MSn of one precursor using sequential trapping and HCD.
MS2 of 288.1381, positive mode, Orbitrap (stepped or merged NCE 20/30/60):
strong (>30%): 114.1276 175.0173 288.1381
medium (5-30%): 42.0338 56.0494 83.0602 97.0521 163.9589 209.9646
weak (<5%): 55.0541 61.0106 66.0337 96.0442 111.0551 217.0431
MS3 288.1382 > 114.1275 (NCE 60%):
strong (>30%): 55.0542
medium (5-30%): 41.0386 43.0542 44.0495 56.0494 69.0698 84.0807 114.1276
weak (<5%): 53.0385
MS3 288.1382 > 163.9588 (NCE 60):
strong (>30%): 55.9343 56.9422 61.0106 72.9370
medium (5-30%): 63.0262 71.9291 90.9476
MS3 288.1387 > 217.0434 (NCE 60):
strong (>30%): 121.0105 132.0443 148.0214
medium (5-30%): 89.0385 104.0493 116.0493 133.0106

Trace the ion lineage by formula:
C12H22N3O3S+ -(C5H6N2O3S)-> C7H16N+
adduct	[M+H]+
formula	C12H21N3O3S
smiles	CCC1CCN(S(=O)(=O)NCc2ocnc2C)CC1
